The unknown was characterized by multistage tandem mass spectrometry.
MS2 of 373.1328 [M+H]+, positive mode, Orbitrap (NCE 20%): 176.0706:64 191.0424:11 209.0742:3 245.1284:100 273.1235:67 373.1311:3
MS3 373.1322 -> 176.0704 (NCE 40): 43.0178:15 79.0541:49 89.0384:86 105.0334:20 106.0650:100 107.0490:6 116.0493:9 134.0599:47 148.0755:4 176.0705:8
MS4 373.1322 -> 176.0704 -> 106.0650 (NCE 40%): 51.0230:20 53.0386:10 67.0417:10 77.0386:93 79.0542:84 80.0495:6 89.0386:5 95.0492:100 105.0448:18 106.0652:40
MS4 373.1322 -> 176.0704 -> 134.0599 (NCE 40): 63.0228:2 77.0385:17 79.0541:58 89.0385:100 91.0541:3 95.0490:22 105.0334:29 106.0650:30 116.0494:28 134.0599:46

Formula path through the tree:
C18H21N4O3S+ -(C8H11N3OS)-> C10H10NO2+ -(C3H2O2)-> C7H8N+
C18H21N4O3S+ -(C8H11N3OS)-> C10H10NO2+ -(C2H2O)-> C8H8NO+
{"formula": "C18H20N4O3S", "smiles": "CC(=O)NCc1ccc(C(=O)N2CCCC2C(=O)Nc2nccs2)cc1"}
